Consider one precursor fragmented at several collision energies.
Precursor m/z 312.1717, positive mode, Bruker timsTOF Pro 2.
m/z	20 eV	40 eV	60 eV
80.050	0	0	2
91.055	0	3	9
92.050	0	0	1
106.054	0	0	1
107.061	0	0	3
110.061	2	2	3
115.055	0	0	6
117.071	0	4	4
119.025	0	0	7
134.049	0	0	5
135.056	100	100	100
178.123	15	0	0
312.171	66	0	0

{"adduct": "[M+H]+", "fragments": "178.123 C11H16NO+; 135.056 C7H7N2O+", "formula": "C18H21N3O2", "smiles": "Cc1cc(NC(=O)N2CCOC(Cc3ccccc3)C2)ccn1"}
